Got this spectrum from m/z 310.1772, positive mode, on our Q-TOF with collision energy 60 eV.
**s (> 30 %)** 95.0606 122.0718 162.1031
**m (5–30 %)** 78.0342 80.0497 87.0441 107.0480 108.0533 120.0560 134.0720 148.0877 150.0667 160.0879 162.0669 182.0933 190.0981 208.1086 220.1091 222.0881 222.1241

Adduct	[M+H]+
Formula	C15H23N3O4
Smiles	n1nc(C2(OC(C)C)CCOC2)n2c1CCC(C(=O)OC)C2
